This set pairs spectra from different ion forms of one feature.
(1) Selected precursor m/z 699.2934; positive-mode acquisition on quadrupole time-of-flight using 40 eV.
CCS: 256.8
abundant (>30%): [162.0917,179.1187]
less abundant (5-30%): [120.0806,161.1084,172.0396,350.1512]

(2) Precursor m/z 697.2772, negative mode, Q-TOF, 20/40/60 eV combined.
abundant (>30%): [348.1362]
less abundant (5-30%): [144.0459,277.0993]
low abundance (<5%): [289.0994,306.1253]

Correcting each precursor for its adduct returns 349.1431 from 699.2934 as [2M+H]+, 349.1422 from 697.2772 as [2M-H]-.
From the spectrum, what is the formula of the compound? C20H19N3O3. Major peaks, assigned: from the [2M+H]+ precursor, 350.1512 C20H20N3O3+, 179.1187 C10H15N2O+, 172.0396 C10H6NO2+, 162.0917 C10H12NO+, 161.1084 C10H13N2+. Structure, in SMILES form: CC(=O)NCC(NC(=O)c1c[nH]c(=O)c2ccccc12)c1ccccc1.
